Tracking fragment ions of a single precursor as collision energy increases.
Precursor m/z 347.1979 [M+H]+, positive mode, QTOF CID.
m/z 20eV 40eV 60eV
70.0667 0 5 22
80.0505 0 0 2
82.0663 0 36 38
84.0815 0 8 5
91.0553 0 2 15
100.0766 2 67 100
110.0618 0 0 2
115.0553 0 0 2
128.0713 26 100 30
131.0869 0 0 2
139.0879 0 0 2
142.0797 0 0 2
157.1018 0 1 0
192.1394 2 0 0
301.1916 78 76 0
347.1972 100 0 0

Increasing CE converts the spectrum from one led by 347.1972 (C19H27N2O4+) to one led by 100.0766 (C5H10NO+).
{"fragments": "301.1916 C18H25N2O2+, 128.0713 C6H10NO2+, 100.0766 C5H10NO+, 91.0553 C7H7+, 82.0663 C5H8N+, 70.0667 C4H8N+", "formula": "C19H26N2O4", "smiles": "C1CCN(CC(=O)NCC2(c3ccccc3)CCOCC2)C1C(=O)O", "name": "1-({[(4-phenyloxan-4-yl)methyl]carbamoyl}methyl)pyrrolidine-2-carboxylic acid"}
